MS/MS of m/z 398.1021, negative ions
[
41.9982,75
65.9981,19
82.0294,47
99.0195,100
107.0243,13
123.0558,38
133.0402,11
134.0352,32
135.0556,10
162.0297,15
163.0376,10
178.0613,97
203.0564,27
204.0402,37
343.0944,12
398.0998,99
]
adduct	[M-H]-
neutral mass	399.1098
formula	C19H18ClN5O3
diagnostic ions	41.9982 = cyanate
class	Indoles
smiles	Cc1nn(CC(=O)NCCc2c[nH]c3ccc(Cl)cc23)c(=O)c2noc(C)c12
name	N-[2-(5-CHLORO-1H-INDOL-3-YL)ETHYL]-2-{3,4-DIMETHYL-7-OXO-6H,7H-[1,2]OXAZOLO[3,4-D]PYRIDAZIN-6-YL}ACETAMIDE
instrument	Orbitrap ID-X, MSn scans merged into one pseudo-MS2
collision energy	merged NCE 20/30/40/60
